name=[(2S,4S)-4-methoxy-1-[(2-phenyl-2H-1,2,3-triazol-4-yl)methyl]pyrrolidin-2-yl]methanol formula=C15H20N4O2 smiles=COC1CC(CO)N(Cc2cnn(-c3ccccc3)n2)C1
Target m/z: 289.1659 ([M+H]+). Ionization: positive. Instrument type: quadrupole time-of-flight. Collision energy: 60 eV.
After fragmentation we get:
Dominant: 77.039 [C6H5+], 103.054
Intermediate: 91.042 [C6H5N+], 102.047
Minor: 158.072 [C9H8N3+]
CCS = 169.3
